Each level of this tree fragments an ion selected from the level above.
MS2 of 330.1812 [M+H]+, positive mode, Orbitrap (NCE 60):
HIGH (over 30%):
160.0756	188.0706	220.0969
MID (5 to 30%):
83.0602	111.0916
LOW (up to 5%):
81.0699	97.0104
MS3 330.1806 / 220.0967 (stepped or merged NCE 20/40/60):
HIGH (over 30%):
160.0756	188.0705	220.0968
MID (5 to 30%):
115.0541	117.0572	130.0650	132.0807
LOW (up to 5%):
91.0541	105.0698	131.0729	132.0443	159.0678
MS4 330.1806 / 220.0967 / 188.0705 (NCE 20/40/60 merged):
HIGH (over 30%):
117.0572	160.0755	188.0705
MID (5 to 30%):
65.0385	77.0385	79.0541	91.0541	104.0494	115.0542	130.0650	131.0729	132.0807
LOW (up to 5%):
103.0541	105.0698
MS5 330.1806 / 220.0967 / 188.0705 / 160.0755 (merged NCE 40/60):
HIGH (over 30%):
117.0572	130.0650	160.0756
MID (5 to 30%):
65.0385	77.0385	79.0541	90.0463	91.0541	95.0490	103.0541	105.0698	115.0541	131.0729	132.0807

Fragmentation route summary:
C18H24N3O3+, minus C6H10N2 gives C12H14NO3+, minus CH4O gives C11H10NO2+, minus CO gives C10H10NO+
1. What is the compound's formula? C18H23N3O3
2. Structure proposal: CCn1cc(C2C(C(=O)OC)=C(C)NC3=C2C(=O)CCC3)c(C)n1
